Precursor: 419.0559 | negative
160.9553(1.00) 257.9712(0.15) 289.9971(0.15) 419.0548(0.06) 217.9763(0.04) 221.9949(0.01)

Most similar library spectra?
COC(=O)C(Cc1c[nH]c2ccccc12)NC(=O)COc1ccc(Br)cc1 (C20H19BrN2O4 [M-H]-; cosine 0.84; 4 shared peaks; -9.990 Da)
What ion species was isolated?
[M-H]-
Exact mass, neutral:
420.0644
Formula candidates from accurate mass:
C12H21ClF4O7S (-0.2 ppm), C11H13F5N6O4S (-1.8 ppm), C19H12N6O4S (-2.1 ppm), C20H18Cl2N2O4 (-2.8 ppm); 149 CHNOPSFCl formulas within 5 ppm
Neutral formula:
C20H18Cl2N2O4
Sum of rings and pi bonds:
12
Give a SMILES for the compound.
COC(=O)C(Cc1c[nH]c2ccccc12)NC(=O)COc1ccc(Cl)cc1Cl
Instrument:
Orbitrap ID-X
CE:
15% (normalized)
